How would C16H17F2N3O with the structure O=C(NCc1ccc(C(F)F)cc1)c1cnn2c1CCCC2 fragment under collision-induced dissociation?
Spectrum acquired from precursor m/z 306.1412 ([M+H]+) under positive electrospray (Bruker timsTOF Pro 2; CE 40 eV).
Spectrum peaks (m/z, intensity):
81.045 15
82.065 2
91.054 27
101.038 2
121.043 5
121.076 3
123.092 31
141.052 100
148.087 2
149.072 64
Collision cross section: 179.7
